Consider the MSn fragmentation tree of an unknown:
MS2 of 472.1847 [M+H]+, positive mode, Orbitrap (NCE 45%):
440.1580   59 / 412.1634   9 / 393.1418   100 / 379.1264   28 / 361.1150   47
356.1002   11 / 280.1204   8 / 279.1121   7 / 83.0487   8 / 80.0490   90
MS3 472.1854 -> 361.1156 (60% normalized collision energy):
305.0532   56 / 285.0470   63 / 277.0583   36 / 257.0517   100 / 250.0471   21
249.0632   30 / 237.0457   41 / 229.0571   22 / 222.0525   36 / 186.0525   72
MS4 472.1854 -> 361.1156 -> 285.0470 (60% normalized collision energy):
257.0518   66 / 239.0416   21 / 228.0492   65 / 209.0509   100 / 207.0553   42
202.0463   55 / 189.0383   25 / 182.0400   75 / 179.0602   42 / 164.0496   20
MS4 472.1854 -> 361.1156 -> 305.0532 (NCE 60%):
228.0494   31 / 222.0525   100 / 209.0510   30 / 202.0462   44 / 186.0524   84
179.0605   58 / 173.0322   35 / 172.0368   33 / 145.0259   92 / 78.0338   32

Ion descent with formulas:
C25H25F3N3O3+ -(C6H9NO)-> C19H16F3N2O2+ -(C4H8)-> C15H8F3N2O2+
1. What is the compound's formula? C25H24F3N3O3
2. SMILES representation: C1(C(=O)OC)=C(N)N(c2cccc(C(F)(F)F)c2)C2=C(C(=O)CC(C)(C)C2)C1c1cccnc1
